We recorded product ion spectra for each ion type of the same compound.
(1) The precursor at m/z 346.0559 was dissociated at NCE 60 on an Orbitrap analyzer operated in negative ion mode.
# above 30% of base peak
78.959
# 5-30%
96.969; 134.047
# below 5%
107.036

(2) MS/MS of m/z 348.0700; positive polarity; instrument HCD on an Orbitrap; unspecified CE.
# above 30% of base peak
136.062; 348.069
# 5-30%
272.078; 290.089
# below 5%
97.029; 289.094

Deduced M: 347.0632 from 346.0559 as [M-H]-, 347.0627 from 348.0700 as [M+H]+.
Formula: C10H14N5O7P
Fragments: from the [M-H]- precursor, 134.047 C5H4N5-, 96.969 H2O4P-, 78.959 O3P-
Class: Purine nucleotides / Purine ribonucleotides
Name: 5'-adenylic acid
Smiles: Nc1ncnc2c1ncn2C1OC(COP(=O)(O)O)C(O)C1O
Reported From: Homo sapiens, Caenorhabditis elegans, Phaseolus vulgaris, among others
